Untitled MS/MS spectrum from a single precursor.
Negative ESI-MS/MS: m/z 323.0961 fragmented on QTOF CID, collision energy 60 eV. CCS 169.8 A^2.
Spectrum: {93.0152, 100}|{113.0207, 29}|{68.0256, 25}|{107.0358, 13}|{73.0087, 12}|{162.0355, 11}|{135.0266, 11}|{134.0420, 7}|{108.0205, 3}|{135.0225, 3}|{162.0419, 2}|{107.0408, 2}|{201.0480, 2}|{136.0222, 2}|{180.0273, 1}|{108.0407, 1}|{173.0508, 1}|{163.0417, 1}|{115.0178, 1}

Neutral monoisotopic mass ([M-H]-): 323.0961 + 1.0073 = 324.1034 Da
Against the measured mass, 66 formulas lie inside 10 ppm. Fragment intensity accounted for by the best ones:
C14H14F2N4O3 -0.1 ppm, 100%
C8H15F2N8O2P +3.1 ppm, 100%
C9H18ClFN8S -4.3 ppm, 95%
C9H17FN6O4S +5.5 ppm, 99%
Tie-break: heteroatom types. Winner C14H14F2N4O3 (-0.1 ppm, RDBE 9); runner-up C8H15F2N8O2P needs more element kinds.
Explaining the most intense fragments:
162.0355 C9H5FNO-, loss of C5H8FN3O2
113.0207 C6H3F2-, loss of C8H10N4O3
108.0205 C4H2N3O-, loss of C10H11F2NO2
107.0358 C4H3N4-, loss of C10H10F2O3
73.0087 C6H-, loss of C8H12F2N4O3
68.0256 C2H2N3-, loss of C12H11F2NO3
Product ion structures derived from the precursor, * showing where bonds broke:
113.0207 *c1cc(F)ccc1F
108.0205 *C(=O)Cn1cncn1
68.0256 *n1cncn1
In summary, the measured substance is COC(=O)C(C)(NC(=O)Cn1cncn1)c1cc(F)ccc1F, of composition C14H14F2N4O3.
